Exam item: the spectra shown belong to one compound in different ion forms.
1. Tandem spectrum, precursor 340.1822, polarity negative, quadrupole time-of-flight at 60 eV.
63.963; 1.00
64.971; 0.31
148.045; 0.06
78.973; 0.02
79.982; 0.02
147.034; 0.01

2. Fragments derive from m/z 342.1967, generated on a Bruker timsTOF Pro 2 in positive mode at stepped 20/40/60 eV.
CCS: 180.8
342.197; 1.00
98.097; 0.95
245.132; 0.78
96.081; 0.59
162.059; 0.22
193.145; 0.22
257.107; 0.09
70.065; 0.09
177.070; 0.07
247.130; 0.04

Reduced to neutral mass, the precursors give 341.1895 from 340.1822 as [M-H]-, 341.1894 from 342.1967 as [M+H]+.
- Molecular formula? C15H27N5O2S
- Which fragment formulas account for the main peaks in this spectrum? from the [M+H]+ precursor, 245.132 C11H21N2O2S+, 193.145 C10H17N4+, 162.059 C6H12NO2S+, 98.097 C6H12N+, 96.081 C6H10N+
- Structure, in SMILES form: C1CCCC1NS(=O)(=O)C1CCCN(Cc2ncnn2CC)C1
